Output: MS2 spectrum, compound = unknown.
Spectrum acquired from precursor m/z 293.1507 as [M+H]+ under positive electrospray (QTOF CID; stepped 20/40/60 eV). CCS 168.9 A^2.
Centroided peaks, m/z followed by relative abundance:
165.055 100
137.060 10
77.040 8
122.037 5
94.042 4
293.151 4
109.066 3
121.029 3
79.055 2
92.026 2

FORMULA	C15H20N2O4
NAME	1-(3,4-dimethoxybenzoyl)piperidine-4-carboxamide
SMILES	COc1ccc(C(=O)N2CCC(C(N)=O)CC2)cc1OC
